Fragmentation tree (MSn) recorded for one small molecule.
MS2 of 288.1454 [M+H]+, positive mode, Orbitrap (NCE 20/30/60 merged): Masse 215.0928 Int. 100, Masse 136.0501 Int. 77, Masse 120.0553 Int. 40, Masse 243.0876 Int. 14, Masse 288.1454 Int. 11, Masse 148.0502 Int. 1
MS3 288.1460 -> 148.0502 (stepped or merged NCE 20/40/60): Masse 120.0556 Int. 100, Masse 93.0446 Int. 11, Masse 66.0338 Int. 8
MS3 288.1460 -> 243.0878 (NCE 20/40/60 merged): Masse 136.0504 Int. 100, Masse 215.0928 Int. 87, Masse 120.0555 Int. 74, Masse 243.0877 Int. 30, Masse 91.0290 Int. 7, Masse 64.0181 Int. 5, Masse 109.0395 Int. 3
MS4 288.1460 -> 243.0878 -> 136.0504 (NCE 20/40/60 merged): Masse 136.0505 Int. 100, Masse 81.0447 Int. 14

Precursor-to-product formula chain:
C14H18N5O2+ -(C7H12N2O)-> C7H6N3O+
C14H18N5O2+ -(C2H7N)-> C12H11N4O2+
{"formula": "C14H17N5O2", "smiles": "O=C(c1nccn2ccnc12)N1CCCC1C(=O)N(C)C"}
